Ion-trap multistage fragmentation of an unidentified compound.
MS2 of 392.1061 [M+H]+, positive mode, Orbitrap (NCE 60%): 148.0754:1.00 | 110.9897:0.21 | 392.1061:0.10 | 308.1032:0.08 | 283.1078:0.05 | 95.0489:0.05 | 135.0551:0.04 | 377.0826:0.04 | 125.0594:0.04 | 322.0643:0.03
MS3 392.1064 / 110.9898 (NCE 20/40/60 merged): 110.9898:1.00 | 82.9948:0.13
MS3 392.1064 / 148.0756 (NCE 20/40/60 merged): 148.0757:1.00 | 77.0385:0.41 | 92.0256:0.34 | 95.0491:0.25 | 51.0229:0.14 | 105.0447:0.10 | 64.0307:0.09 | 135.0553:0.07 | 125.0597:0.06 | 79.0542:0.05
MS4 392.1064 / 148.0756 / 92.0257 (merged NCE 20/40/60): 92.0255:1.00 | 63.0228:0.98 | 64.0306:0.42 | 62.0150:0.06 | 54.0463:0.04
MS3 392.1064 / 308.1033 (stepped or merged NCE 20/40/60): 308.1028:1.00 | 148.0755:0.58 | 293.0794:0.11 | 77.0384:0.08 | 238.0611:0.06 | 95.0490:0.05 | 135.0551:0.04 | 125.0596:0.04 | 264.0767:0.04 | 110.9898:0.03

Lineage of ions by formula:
C21H18N3O3S+, minus C16H15N3O2 gives C5H3OS+
C21H18N3O3S+, minus C4H4S gives C17H14N3O3+
Formula	C21H17N3O3S
Smiles	COc1ccc(-n2c(C)nc3ccc(NC(=O)c4cccs4)cc3c2=O)cc1
